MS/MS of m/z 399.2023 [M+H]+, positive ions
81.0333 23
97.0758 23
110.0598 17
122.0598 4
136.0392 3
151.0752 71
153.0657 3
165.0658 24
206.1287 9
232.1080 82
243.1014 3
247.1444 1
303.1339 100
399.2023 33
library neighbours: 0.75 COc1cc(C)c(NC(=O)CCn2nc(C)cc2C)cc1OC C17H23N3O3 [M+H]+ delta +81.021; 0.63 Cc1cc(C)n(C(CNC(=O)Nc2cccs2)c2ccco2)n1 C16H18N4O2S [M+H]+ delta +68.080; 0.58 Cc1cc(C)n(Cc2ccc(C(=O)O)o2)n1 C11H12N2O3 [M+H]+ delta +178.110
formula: C21H26N4O4
smiles: COc1ccc(CNC(=O)NCC(c2ccco2)n2nc(C)cc2C)cc1OC
instrument: Orbitrap ID-X
collision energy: NCE 15
